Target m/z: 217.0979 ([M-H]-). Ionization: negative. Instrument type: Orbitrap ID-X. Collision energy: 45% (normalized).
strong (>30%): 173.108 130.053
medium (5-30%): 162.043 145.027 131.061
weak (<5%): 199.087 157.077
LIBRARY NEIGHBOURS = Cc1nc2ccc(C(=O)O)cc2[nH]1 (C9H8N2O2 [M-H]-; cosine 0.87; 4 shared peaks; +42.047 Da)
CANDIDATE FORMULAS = C12H14N2O2 (-1.6 ppm), C7H15ClN6 (+2.3 ppm), C7H14F4N2O (+4.4 ppm)
FORMULA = C12H14N2O2
NEUTRAL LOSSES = CO2 (carbon dioxide) to 173.108
SMILES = CC(C)(Cc1nc2ccccc2[nH]1)C(=O)O
NAME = 3-(1H-1,3-benzodiazol-2-yl)-2,2-dimethylpropanoic acid
